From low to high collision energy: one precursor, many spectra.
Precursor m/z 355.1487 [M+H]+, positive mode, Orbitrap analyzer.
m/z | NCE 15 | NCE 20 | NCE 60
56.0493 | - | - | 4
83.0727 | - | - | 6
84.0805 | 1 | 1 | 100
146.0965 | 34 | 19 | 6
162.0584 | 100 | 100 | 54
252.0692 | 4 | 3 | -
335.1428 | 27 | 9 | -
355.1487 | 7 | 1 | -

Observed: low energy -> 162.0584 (C6H12NO2S+) base peak; high energy -> 84.0805 (C5H10N+) base peak.
{"fragments": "335.1428 C17H23N2O3S+; 162.0584 C6H12NO2S+; 146.0965 C10H12N+; 84.0805 C5H10N+", "formula": "C17H23FN2O3S", "smiles": "S(C)(=O)(=O)N1CCCCC1C(=O)N1CCC(F)(c2ccccc2)C1"}
